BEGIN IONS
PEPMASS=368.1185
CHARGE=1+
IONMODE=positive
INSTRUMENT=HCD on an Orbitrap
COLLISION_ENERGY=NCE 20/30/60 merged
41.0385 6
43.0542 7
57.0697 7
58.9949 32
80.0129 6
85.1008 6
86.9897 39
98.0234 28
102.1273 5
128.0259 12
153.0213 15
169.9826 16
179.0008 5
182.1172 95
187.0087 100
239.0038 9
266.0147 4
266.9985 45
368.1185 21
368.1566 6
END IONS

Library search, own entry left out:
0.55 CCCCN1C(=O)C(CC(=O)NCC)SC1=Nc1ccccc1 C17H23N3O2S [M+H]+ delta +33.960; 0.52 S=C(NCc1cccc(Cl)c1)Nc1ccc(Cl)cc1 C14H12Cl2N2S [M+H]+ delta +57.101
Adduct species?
[M+H]+
Neutral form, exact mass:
367.1121
What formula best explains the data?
C17H22ClN3O2S
Determine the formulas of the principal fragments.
266.9985 C11H8ClN2O2S+, 187.0087 C7H8ClN2S+, 182.1172 C10H16NO2+
2D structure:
CCCCCCNC(=O)CC1SC(Nc2ccc(Cl)cc2)=NC1=O
